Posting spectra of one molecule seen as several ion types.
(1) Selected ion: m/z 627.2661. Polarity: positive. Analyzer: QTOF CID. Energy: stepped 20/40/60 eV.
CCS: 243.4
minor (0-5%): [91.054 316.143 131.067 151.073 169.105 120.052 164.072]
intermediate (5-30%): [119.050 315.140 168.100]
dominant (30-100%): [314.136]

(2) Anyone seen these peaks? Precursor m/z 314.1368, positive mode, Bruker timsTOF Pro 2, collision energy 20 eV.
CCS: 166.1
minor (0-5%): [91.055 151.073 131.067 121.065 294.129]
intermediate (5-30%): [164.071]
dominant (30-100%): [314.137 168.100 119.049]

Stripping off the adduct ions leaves 313.1294 from 627.2661 as [2M+H]+, 313.1295 from 314.1368 as [M+H]+.
formula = C16H18F3NO2
fragments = from the [M+H]+ precursor, 168.100 C7H13F3N+, 164.071 C9H10NO2+, 151.073 C7H10F3+, 119.049 C8H7O+, 91.055 C7H7+
smiles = O=C(NC1CCCCC1C(F)(F)F)C1Cc2ccccc2O1
name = N-[2-(trifluoromethyl)cyclohexyl]-2,3-dihydro-1-benzofuran-2-carboxamide
